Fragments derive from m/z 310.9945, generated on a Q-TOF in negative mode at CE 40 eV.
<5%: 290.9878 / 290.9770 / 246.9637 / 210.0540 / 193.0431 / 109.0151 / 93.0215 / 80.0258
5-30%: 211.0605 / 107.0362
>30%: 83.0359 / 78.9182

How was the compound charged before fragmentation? [M-H]-. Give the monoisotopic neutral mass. 312.0022. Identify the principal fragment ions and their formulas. 107.0362 C4H3N4-, 83.0359 C2H3N4-, 78.9182 Br-. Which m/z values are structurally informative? 78.9182 = bromide. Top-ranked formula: C11H10BrFN4O. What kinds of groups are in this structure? amide, benzene ring, aryl fluoride, aryl bromide. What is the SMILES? O=C(CCc1ccc(Br)cc1F)Nc1nnc[nH]1. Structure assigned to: 3-(4-bromo-2-fluorophenyl)-N-(4H-1,2,4-triazol-3-yl)propanamide.
